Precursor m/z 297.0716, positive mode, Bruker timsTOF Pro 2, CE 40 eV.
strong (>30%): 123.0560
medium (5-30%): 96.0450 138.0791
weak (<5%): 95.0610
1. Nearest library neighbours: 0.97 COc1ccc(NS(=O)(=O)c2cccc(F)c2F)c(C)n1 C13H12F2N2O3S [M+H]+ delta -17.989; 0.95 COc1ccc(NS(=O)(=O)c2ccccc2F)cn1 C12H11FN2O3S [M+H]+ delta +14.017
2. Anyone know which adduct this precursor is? [M+H]+
3. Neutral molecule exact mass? 296.0631
4. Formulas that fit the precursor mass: C13H13FN2O3S (+4.2 ppm), C12H16Cl2F2N2 (-5.2 ppm), C9H17F4O2PS (+6.8 ppm); 64 CHNOPSFCl formulas within 10 ppm
5. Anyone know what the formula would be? C13H13FN2O3S
6. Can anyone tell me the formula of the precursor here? C13H14FN2O3S+
7. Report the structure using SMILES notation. COc1ccc(NS(=O)(=O)c2ccc(F)cc2)c(C)n1
